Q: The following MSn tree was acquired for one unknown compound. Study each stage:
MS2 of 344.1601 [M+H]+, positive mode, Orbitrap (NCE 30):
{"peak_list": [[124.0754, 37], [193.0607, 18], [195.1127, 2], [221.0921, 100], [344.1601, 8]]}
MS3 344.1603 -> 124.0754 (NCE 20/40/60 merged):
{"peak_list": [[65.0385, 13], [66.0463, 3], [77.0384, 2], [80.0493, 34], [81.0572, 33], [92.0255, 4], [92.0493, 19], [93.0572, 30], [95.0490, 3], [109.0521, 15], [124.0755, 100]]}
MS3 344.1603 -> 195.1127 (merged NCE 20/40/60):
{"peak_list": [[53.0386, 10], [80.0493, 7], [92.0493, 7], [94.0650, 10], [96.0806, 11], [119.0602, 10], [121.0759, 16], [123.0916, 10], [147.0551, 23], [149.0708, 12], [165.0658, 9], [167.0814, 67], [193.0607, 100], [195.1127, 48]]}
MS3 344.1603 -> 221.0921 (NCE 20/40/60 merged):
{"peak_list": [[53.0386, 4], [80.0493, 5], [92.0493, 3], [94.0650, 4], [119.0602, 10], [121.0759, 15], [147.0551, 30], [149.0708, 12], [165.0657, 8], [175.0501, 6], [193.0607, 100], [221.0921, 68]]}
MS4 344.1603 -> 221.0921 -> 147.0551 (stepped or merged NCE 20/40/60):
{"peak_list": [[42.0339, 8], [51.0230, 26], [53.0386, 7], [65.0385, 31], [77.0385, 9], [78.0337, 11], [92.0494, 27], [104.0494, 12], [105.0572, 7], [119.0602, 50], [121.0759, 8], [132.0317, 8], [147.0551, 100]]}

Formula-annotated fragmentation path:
C18H22N3O4+ -(C11H12N2O3)-> C7H10NO+
C18H22N3O4+ -(C8H7NO2)-> C10H15N2O2+
C18H22N3O4+ -(C7H9NO)-> C11H13N2O3+ -(C3H6O2)-> C8H7N2O+
{"formula": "C18H21N3O4", "smiles": "c1(OC)cccc(NC(=O)Nc2cc(C(=O)OCC)c(C)nc2C)c1"}
